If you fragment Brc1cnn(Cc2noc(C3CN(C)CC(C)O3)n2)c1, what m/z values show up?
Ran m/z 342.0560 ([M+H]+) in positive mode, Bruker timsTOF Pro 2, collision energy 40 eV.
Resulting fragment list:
large, >30%	86.098 [C5H12N+] 114.092 [C6H12NO+] 158.956 [C4H4BrN2+] 200.978 [C5H6BrN4+]
medium, 5-30%	70.066 [C4H8N+] 72.082 [C4H10N+] 80.038 [C4H4N2+] 84.081 [C5H10N+] 100.076 [C5H10NO+] 109.077 [C6H9N2+] 142.087 146.956 [C3H4BrN2+] 173.967 185.967 212.977 [C6H6BrN4+] 226.958 [C6H4BrN4O+]
